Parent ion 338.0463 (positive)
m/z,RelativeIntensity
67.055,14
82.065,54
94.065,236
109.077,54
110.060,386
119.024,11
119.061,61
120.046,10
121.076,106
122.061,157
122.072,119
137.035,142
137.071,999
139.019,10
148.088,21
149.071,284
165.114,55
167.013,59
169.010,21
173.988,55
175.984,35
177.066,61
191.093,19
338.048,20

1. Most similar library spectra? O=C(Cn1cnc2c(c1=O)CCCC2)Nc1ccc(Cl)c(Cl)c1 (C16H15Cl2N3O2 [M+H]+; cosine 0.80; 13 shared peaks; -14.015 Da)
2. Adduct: [M+H]+
3. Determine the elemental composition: C15H13Cl2N3O2
4. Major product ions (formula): 149.071 C8H9N2O+; 137.071 C7H9N2O+; 137.035 C6H5N2O2+
5. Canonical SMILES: O=C(Cn1cnc2c(c1=O)CCC2)Nc1ccc(Cl)c(Cl)c1
6. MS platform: Bruker timsTOF Pro 2
7. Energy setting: 40 eV
8. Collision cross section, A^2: 185.0
